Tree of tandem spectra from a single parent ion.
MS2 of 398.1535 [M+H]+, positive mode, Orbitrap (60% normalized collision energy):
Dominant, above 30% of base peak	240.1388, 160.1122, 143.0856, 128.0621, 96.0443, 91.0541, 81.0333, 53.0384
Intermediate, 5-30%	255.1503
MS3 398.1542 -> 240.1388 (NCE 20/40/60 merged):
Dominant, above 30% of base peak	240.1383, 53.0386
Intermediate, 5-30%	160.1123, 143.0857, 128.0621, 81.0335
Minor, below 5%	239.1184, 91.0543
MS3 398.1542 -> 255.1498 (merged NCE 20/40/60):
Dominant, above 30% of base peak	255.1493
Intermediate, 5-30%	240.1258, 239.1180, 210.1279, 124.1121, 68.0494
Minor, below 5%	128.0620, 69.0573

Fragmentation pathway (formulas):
C21H24N3O3S+ -(C5H6N2O2S)-> C16H18NO+
C21H24N3O3S+ -(C5H5NO2S)-> C16H19N2O+
Q: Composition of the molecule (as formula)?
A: C21H23N3O3S
Q: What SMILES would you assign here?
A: CC(C)c1oc(C2CCCN2S(=O)(=O)c2ccccn2)nc1-c1ccccc1
